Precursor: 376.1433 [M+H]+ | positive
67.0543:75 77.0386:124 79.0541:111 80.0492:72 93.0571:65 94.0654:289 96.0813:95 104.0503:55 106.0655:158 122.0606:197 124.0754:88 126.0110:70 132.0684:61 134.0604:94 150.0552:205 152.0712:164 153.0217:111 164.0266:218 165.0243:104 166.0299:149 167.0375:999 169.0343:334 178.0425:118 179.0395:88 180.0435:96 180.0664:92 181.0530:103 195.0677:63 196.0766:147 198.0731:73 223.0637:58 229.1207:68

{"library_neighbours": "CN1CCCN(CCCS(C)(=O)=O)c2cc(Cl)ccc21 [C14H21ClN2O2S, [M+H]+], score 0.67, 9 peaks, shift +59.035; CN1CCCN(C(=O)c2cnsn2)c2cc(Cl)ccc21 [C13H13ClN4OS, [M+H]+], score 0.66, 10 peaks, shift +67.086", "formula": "C19H22ClN3O3", "precursor_ion": "C19H23ClN3O3+", "fragments": "167.0375 C8H8ClN2+, 164.0266 C9H7ClN+, 152.0712 C8H10NO2+, 150.0552 C8H8NO2+, 122.0606 C7H8NO+, 106.0655 C7H8N+, 94.0654 C6H8N+, 77.0386 C6H5+", "diagnostic_ions": "77.0386 = phenyl", "groups": "amide; aniline nitrogen; benzene ring; aryl chloride", "smiles": "CN1CCCN(C(=O)c2coc(C3CCOCC3)n2)c2cc(Cl)ccc21", "instrument": "Bruker timsTOF Pro 2", "collision_energy": "60 eV", "ccs": "187.1"}
